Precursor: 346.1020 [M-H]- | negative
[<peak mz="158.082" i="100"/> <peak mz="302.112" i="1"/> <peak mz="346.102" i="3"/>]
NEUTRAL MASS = 347.1093
CANDIDATE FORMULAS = C14H16F3N3O4 (0.0 ppm), C17H18FN3O2S (-3.2 ppm), C15H12F3N7 (-3.9 ppm); 40 CHNOPSFCl formulas within 5 ppm
FORMULA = C14H16F3N3O4
FRAGMENTS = 158.082 C7H12NO3-
GROUPS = carboxylic acid; methoxy; urea; pyridine; pyrrolidine; trifluoromethyl
SMILES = COCC1(C(=O)O)CCN(C(=O)Nc2ccc(C(F)(F)F)nc2)C1
INSTRUMENT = Orbitrap ID-X
COLLISION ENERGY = merged NCE 15/20/60
